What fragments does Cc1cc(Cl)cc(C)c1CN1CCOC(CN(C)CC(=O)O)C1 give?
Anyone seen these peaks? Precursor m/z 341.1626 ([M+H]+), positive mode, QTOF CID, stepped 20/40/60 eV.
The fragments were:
91.0551 4 = C7H7+, 102.0545 2 = C4H8NO2+, 115.0551 8 = C9H7+, 117.0706 5 = C9H9+, 118.0778 3 = C9H10+, 125.0160 3 = C7H6Cl+, 153.0476 100 = C9H10Cl+, 341.1631 15 = C17H26ClN2O3+
